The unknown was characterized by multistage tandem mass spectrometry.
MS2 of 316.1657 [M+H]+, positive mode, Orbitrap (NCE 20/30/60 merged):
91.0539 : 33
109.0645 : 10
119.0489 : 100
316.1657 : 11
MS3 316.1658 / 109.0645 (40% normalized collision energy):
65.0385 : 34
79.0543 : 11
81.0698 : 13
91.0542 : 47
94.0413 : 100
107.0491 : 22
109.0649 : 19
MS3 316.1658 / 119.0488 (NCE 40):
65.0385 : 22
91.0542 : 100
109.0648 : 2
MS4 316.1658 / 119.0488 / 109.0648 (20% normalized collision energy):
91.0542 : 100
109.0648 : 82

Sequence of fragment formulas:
C17H22N3O3+, minus C10H13N3O2 gives C7H9O+
C17H22N3O3+, minus C9H15N3O2 gives C8H7O+
{"formula": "C17H21N3O3", "name": "1,3-dimethyl-8-(2-methylbenzoyl)-1,3,8-triazaspiro[4.5]decane-2,4-dione", "smiles": "Cc1ccccc1C(=O)N1CCC2(CC1)C(=O)N(C)C(=O)N2C"}
